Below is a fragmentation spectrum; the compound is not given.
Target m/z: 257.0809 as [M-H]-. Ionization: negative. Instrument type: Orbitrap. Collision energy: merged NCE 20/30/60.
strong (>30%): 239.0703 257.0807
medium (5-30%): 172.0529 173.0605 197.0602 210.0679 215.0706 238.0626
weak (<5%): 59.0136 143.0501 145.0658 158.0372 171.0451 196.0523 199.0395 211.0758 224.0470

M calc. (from [M-H]-): 257.0809 + 1.0073 = 258.0882 Da
Filtering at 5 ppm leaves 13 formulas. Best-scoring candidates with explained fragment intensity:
C9H15N4O3P 0.0 ppm, 100%
C10H15ClN4O2 -0.7 ppm, 98%
C15H14O4 -4.0 ppm, 100%
Tie-break: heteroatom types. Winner C15H14O4 (-4.0 ppm, RDBE 9); runner-up C9H15N4O3P needs more element kinds.
MS2 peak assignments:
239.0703 C15H11O3-, loss of water (H2O)
215.0706 C13H11O3-, loss of C2H2O
197.0602 C13H9O2-, loss of C2H4O2
173.0605 C11H9O2-, loss of C4H4O2
172.0529 C11H8O2-, loss of C4H5O2
NPClassifier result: Polyketides / Naphthalenes
Literature-reported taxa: Nocardia beijingensis
The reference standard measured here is Beijinchrome D, C15H14O4, CC(=O)c1c(O)cc2cccc3c2c1CC(C)(O)O3.
